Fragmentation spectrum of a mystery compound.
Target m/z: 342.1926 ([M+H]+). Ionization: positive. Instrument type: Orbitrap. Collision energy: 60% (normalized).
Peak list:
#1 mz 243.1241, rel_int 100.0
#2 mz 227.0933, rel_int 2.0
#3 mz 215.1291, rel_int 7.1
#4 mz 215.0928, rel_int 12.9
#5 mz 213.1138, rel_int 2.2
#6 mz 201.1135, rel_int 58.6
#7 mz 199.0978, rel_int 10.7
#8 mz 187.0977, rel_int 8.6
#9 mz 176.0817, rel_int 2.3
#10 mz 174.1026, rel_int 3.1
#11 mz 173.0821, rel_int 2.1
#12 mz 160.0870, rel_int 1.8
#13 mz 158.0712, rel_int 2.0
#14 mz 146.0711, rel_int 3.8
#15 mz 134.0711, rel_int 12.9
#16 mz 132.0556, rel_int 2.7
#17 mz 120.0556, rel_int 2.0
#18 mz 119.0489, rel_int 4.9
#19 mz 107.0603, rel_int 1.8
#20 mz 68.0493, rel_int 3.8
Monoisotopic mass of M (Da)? 341.1852. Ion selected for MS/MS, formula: C18H24N5O2+. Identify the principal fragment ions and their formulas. 243.1241 C13H15N4O+, 215.1291 C12H15N4+, 215.0928 C11H11N4O+, 201.1135 C11H13N4+, 199.0978 C11H11N4+, 187.0977 C10H11N4+, 146.0711 C8H8N3+, 68.0493 C4H6N+. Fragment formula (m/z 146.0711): C8H8N3+. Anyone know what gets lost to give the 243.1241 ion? C5H9NO. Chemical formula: C18H23N5O2. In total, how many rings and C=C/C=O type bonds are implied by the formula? 10. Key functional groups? amide; aniline nitrogen; morpholine; pyrrolidine; pyrazole. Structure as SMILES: O=C(C1CN(c2nccn3nc(C4CC4)cc23)CCO1)N1CCCC1.
